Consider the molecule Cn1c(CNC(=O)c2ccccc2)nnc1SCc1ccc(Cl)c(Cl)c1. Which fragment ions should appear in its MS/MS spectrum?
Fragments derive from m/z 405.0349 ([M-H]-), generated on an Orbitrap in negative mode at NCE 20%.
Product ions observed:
#MZ;Rel. Int.;assignment
159.0556;0.110;
215.0928;1.000;C11H11N4O-
245.0492;0.049;
246.0569;0.333;
283.9818;0.075;C11H8Cl2N3S-
405.0340;0.387;C18H15Cl2N4OS-
